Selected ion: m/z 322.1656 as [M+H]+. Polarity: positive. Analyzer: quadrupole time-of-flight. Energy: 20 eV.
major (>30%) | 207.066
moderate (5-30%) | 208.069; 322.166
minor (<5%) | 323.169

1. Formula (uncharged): C17H23NO5
2. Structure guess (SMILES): Cc1cc(C(=O)N2CCOCCC2C)cc(C)c1OCC(=O)O
